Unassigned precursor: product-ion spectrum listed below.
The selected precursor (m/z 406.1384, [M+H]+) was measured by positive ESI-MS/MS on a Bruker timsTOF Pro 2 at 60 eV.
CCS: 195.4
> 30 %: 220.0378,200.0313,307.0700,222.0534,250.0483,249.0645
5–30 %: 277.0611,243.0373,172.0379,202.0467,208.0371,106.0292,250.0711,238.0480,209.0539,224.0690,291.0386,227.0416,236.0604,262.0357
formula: C20H18F3N3O3
smiles: Cc1noc2nc(-c3cccc(C(F)(F)F)c3)cc(C(=O)N3CC(C(C)O)C3)c12
